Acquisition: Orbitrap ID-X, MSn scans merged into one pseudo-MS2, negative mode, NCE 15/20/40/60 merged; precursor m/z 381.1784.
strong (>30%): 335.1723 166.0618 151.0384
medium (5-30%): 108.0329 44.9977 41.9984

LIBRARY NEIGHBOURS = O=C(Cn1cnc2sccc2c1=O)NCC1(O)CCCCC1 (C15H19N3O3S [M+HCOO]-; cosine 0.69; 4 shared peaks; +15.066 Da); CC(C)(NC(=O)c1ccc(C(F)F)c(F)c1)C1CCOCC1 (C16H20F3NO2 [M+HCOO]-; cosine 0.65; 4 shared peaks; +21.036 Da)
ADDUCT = [M+HCOO]-
CANDIDATE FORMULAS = C16H24N4O4 (+1.3 ppm), C9H21F5N8 (-2.2 ppm), C11H25ClN8O2 (+3.9 ppm); 14 CHNOPSFCl formulas within 5 ppm
FORMULA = C16H24N4O4
FRAGMENTS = 335.1723 C16H23N4O4-; 166.0618 C7H8N3O2-; 151.0384 C6H5N3O2-; 108.0329 C5H4N2O-; 41.9984 CNO-
SMILES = COc1ncc(NC(=O)NC2CC(C)(C)OC2(C)C)cc1C(N)=O
